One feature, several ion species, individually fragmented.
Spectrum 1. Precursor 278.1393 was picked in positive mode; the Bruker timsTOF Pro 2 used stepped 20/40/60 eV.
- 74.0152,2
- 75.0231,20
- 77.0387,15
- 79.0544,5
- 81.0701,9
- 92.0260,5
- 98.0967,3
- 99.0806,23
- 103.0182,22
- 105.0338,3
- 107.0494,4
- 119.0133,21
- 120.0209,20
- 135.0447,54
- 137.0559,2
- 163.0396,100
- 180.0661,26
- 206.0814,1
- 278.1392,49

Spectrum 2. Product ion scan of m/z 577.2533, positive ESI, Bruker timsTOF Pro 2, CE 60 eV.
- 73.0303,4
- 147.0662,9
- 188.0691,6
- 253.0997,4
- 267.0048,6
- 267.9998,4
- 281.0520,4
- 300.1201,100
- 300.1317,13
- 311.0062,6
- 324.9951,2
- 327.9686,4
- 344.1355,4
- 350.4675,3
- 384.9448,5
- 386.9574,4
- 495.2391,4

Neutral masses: 277.1320 from 278.1393 as [M+H]+; 277.1320 from 577.2533 as [2M+Na]+.
Q: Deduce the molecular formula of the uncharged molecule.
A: C15H19NO4
Q: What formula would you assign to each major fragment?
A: from the [M+H]+ precursor, 180.0661 C9H10NO3+; 163.0396 C9H7O3+; 135.0447 C8H7O2+; 103.0182 C7H3O+; 99.0806 C6H11O+
Q: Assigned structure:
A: COC(=O)c1cccc(C(=O)NC(C)C2CCCO2)c1
